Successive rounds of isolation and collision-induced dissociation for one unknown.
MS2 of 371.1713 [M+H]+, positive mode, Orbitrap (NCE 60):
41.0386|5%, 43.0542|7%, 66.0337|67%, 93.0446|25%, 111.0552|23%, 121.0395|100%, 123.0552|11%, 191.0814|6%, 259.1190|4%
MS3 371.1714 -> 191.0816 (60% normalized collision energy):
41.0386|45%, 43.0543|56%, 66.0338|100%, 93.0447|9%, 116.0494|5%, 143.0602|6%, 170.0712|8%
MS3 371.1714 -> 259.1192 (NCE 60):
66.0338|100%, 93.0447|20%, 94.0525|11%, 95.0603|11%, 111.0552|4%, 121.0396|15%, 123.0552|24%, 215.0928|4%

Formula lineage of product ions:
C19H23N4O4+ -(C9H12N2O2)-> C10H11N2O2+
C19H23N4O4+ -(C6H8O2)-> C13H15N4O2+
Q: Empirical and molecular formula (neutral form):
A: C19H22N4O4
Q: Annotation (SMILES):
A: COc1ccc(NC(C)=O)cc1NC(=O)c1ccnc(NC(=O)C(C)C)c1
